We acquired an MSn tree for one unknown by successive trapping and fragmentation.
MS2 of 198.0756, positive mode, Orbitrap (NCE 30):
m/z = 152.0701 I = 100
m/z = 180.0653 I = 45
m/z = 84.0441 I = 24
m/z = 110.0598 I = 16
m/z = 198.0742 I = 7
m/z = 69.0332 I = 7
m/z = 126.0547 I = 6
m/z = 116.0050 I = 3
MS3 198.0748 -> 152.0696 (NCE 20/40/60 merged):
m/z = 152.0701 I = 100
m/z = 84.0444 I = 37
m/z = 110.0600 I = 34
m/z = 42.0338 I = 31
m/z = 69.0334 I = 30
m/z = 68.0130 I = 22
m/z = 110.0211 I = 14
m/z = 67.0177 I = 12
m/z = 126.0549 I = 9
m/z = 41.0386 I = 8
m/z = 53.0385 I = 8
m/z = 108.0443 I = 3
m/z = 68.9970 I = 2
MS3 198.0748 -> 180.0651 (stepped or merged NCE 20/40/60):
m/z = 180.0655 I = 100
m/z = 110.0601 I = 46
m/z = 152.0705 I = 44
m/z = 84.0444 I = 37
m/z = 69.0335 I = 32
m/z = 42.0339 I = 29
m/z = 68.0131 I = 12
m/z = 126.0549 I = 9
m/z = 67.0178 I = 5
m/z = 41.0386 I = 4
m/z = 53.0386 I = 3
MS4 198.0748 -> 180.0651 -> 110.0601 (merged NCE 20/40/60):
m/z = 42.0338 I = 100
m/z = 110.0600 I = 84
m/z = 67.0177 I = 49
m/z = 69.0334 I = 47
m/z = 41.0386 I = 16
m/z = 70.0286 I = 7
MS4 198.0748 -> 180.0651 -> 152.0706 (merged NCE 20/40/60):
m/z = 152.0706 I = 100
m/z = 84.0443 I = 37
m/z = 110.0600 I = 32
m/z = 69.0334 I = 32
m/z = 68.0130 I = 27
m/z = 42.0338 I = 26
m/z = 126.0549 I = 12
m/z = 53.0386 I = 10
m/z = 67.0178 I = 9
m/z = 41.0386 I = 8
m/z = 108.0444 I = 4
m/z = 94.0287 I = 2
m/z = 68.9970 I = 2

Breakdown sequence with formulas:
C9H12NO4+ -(CH2O2)-> C8H10NO2+
C9H12NO4+ -(H2O)-> C9H10NO3+ -(C3H2O2)-> C6H8NO+
C9H12NO4+ -(H2O)-> C9H10NO3+ -(CO)-> C8H10NO2+
Q: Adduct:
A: [M+H]+
Q: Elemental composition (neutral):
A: C9H11NO4
Q: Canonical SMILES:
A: n1(C(C)C(=O)O)c(C)cc(O)cc1=O
